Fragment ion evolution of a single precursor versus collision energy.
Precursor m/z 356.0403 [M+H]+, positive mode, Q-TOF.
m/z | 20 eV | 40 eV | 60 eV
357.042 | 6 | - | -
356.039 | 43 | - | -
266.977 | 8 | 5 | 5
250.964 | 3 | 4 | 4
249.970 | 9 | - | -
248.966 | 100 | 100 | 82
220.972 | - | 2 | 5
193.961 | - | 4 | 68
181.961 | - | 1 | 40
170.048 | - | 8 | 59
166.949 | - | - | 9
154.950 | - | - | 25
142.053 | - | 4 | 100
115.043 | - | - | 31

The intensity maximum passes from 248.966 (C10H6BrN2O+) at low energy to 142.053 (C9H6N2+) at high energy.
FORMULA: C17H14BrN3O
SMILES: CN(C(=O)c1cn(-c2ccc(Br)cc2)cn1)c1ccccc1
